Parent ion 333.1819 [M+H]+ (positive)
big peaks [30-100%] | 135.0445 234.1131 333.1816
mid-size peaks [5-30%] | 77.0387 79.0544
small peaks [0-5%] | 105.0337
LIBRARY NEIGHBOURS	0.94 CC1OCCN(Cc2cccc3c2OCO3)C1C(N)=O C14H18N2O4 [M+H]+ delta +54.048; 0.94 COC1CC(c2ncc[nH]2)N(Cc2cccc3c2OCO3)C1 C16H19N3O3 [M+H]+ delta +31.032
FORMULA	C18H24N2O4
PRECURSOR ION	C18H25N2O4+
FRAGMENTS	234.1131 C13H16NO3+; 135.0445 C8H7O2+; 77.0387 C6H5+
DIAGNOSTIC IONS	77.0387 = phenyl
SMILES	COC1CC(C(=O)N2CCCC2)N(Cc2cccc3c2OCO3)C1
NAME	(2S,4S)-1-[(1,3-dioxaindan-4-yl)methyl]-4-methoxy-2-(pyrrolidine-1-carbonyl)pyrrolidine
INSTRUMENT	Bruker timsTOF Pro 2
COLLISION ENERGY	20/40/60 eV combined
CCS	173.8
